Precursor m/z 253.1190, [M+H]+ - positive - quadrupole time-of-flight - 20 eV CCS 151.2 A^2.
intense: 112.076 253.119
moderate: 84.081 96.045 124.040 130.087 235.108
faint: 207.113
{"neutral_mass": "252.1110", "precursor_ion": "C12H17N2O4+", "neutral_losses": "H2O (water) to 235.108", "diagnostic_ions": "84.081 = tetrahydropyridinium (piperidine type)", "formula": "C12H16N2O4", "rdbe": "6", "groups": "carboxylic acid, amide, piperidine", "smiles": "Cc1cc(CC(=O)N2CCCC(C(=O)O)C2)no1"}
